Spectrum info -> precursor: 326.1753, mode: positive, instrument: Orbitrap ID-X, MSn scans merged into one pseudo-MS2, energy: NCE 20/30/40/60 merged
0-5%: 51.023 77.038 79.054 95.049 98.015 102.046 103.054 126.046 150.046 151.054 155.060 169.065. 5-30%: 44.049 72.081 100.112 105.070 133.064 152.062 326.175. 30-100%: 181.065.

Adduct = [M+H]+
Formula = C20H23NO3
Precursor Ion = C20H24NO3+
Smiles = CCN(CC)CCOC(=O)C1c2ccccc2Oc2ccccc21
